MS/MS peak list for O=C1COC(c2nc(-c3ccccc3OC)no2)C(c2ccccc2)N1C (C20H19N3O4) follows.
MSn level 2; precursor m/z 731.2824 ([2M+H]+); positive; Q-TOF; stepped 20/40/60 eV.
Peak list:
intense, >30%	190.087 [C11H12NO2+], 366.146 [C20H20N3O4+]
moderate, 5-30%	91.055 [C7H7+], 132.081 [C9H10N+]
faint, <5%	149.072 [C8H9N2O+], 175.051 [C9H7N2O2+]
